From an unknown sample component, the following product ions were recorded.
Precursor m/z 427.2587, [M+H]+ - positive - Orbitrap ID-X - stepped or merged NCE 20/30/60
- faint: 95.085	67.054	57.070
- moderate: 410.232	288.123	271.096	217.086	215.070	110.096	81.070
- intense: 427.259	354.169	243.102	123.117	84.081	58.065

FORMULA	C25H34N2O4
GROUPS	amide, secondary amine, benzene ring, piperidine
SMILES	Cc1cc(OC(C)C(=O)NC2CC(C)(C)NC(C)(C)C2)c2c3c(c(=O)oc2c1)CCC3
